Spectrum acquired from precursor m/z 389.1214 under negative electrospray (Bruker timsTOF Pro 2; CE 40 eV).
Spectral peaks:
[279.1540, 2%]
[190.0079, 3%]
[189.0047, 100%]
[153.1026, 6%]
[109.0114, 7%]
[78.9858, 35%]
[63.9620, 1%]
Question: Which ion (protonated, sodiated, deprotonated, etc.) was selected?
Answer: [M+HCOO]-
Question: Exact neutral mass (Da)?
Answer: 344.1228
Question: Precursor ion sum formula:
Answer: C16H25N2O5S2-
Question: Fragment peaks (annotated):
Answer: 189.0047 C7H9O2S2-, 153.1026 C8H13N2O-, 109.0114 C6H5S-, 78.9858 CH3O2S-
Question: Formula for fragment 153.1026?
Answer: C8H13N2O-
Question: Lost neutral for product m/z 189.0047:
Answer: C9H16N2O3
Question: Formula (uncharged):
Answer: C15H24N2O3S2
Question: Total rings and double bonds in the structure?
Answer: 5
Question: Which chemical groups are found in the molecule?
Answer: amide; sulfone; primary amine; piperidine; thiophene
Question: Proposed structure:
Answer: Cc1sc(C(=O)N2CCCC(C)C2CN)cc1CS(C)(=O)=O
